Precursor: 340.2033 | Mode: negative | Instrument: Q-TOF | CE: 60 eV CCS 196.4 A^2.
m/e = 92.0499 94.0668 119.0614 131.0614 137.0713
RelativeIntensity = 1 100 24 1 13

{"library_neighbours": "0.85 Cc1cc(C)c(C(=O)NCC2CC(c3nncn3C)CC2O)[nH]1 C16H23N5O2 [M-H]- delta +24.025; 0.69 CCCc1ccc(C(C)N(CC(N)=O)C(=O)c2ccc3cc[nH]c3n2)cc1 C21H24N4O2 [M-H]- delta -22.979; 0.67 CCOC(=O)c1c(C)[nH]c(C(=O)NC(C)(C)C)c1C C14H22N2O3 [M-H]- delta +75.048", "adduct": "[M-H]-", "formula": "C20H27N3O2", "smiles": "Cc1cc(C)c(C(=O)NC2CN(Cc3ccccc3)CCC2CO)[nH]1", "name": "N-[1-benzyl-4-(hydroxymethyl)piperidin-3-yl]-3,5-dimethyl-1H-pyrrole-2-carboxamide"}
